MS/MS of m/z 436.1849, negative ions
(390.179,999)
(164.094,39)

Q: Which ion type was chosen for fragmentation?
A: [M+HCOO]-
Q: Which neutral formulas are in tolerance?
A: C15H26FN5O6 (0.0 ppm), C19H21N9O (-0.5 ppm), C11H31ClN7O4P (+0.8 ppm), C24H23F2N3 (+1.8 ppm); 38 CHNOPSFCl formulas within 5 ppm
Q: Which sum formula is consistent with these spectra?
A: C19H21N9O
Q: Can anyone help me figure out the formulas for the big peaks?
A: 390.179 C19H20N9O-, 164.094 C7H10N5-
Q: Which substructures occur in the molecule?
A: amide, benzene ring
Q: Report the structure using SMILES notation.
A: CC1=C(C(=O)Nc2cccc(-c3n[nH]c(C4CC4)n3)c2)C(C)n2nnnc2N1C
Q: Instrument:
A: Orbitrap ID-X
Q: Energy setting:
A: NCE 15%
